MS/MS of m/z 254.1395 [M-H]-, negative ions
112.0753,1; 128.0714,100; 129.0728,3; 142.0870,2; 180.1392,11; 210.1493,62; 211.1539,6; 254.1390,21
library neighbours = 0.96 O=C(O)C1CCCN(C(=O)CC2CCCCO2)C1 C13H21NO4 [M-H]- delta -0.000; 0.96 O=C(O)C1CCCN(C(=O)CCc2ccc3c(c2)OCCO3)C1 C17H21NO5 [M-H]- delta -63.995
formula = C13H21NO4
fragments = 210.1493 C12H20NO2-, 180.1392 C11H18NO-, 128.0714 C6H10NO2-
smiles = O=C(O)CC1CCCN1C(=O)CC1CCCCO1
name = 2-{1-[2-(oxan-2-yl)acetyl]pyrrolidin-2-yl}acetic acid
instrument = Bruker timsTOF Pro 2
collision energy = 20/40/60 eV combined
ccs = 186.2
